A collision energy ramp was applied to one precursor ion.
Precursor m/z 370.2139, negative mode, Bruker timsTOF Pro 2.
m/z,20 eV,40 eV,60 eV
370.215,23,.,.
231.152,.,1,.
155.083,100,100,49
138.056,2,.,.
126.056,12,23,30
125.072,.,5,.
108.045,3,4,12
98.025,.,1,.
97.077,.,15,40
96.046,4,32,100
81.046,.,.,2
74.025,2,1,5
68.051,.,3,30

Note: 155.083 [C7H11N2O2-] is the top peak at low CE, replaced by 96.046 [C5H6NO-] once the energy is high.
1. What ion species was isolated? [M-H]-
2. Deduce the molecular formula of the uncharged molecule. C21H29N3O3
3. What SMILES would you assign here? O=C1COC2(CCN(C(=O)NCC3(Cc4ccccc4)CCCC3)CC2)N1
4. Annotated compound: N-[(1-benzylcyclopentyl)methyl]-3-oxo-1-oxa-4,8-diazaspiro[4.5]decane-8-carboxamide
